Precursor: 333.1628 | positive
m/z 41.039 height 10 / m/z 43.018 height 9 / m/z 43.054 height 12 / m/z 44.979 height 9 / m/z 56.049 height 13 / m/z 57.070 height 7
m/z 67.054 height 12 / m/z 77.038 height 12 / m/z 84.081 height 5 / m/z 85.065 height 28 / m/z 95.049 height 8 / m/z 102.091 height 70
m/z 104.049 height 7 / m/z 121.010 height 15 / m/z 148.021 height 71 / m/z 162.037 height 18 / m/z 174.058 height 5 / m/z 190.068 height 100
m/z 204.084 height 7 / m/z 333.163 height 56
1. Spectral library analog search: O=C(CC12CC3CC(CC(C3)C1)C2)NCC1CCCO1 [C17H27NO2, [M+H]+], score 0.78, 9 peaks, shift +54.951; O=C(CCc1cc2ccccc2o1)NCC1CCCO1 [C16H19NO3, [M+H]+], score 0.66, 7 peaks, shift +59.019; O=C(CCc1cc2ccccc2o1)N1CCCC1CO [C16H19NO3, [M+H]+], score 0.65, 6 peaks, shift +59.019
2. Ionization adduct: [M+H]+
3. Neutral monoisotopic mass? 332.1558
4. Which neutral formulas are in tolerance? C15H28ClF3S (+0.9 ppm), C18H24N2O2S (-1.0 ppm), C26H20 (-2.9 ppm), C14H27ClF2O4 (-3.2 ppm), C13H27F3N2S2 (-3.8 ppm); 26 CHNOPSFCl formulas within 5 ppm
5. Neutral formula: C18H24N2O2S
6. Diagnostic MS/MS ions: 77.038 = phenyl
7. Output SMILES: CCCn1cc(SCC(=O)NCC2CCCO2)c2ccccc21
8. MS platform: Orbitrap ID-X, MSn scans merged into one pseudo-MS2
9. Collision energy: NCE 20/30/40/60 merged
